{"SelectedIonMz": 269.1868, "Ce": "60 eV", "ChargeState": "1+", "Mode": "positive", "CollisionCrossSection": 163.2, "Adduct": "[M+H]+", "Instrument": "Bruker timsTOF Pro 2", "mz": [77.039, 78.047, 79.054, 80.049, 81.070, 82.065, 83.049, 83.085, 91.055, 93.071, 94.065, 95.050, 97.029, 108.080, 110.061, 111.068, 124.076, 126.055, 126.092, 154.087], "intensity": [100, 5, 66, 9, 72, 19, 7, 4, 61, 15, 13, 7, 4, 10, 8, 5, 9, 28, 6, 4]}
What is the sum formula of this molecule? C14H24N2O3
Propose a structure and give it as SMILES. COCC1CCN(C(=O)N2CCC3(CCOC3)C2)C1
